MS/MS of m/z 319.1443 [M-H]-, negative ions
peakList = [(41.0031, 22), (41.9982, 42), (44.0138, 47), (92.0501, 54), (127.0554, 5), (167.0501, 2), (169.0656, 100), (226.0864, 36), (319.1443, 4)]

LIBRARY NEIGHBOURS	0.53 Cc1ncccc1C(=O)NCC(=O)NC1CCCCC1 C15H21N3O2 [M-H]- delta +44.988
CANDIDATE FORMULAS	C15H21ClN6 (-0.1 ppm), C15H20F4N2O (+1.3 ppm), C20H20N2O2 (-2.8 ppm), C18H19F3N2 (+4.8 ppm); 18 CHNOPSFCl formulas within 5 ppm
FORMULA	C20H20N2O2
FRAGMENTS	169.0656 C12H9O-, 92.0501 C6H6N-, 44.0138 CH2NO-
SMILES	c1ccccc1NC(=O)NCCC(O)c1cccc2ccccc12
INSTRUMENT	Orbitrap ID-X, MSn scans merged into one pseudo-MS2
COLLISION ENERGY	merged NCE 15/20/40/60
